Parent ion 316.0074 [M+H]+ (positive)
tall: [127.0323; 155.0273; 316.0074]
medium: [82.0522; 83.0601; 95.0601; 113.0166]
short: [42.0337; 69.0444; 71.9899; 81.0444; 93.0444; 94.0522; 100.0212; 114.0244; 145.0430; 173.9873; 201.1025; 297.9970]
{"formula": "C12H11Cl2N3OS", "groups": "amide; thioether; benzene ring; imidazole; aryl chloride", "smiles": "Cn1ccnc1SCC(=O)Nc1cc(Cl)ccc1Cl", "instrument": "Orbitrap ID-X", "collision_energy": "stepped or merged NCE 20/30/60"}
